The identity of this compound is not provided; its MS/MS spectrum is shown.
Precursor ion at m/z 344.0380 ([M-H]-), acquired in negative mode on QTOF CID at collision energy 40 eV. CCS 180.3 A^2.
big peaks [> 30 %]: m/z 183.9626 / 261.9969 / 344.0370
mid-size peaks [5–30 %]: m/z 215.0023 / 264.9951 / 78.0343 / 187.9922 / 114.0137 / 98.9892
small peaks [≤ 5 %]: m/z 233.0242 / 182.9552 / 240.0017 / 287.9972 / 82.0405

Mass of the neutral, [M-H]- basis: 344.0380 + 1.0073 = 345.0453 Da
Of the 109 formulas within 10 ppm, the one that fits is C15H12ClN5OS (+0.5 ppm, RDBE 12).
My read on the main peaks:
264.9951 C10H6ClN4OS-, loss of C5H5N
183.9626 C7H3ClNOS-, loss of C8H8N4
114.0137 C3H4N3S-, loss of C12H7ClN2O
78.0343 C5H4N-, loss of C10H7ClN4OS
Proposed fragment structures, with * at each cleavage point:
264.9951 *C(=O)Nc1ccc(Sc2nncn2C)c(Cl)c1
183.9626 *Sc1ccc(NC(*)=O)cc1Cl
114.0137 *Sc1nncn1C
78.0343 *c1ccncc1
So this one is N-{3-chloro-4-[(4-methyl-4H-1,2,4-triazol-3-yl)sulfanyl]phenyl}pyridine-4-carboxamide, C15H12ClN5OS, with SMILES Cn1cnnc1Sc1ccc(NC(=O)c2ccncc2)cc1Cl.
